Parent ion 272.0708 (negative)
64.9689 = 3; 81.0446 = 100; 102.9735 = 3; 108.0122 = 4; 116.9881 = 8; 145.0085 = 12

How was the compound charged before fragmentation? [M-H]-. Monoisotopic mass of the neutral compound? 273.0783. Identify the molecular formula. C10H15N3O4S. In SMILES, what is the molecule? CCN(C1(C(=O)O)CC1)S(=O)(=O)c1cnn(C)c1. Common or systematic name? 1-(N-ethyl-1-methyl-1H-pyrazole-4-sulfonamido)cyclopropane-1-carboxylic acid. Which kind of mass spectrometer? Bruker timsTOF Pro 2. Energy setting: 60 eV. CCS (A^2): 176.8.
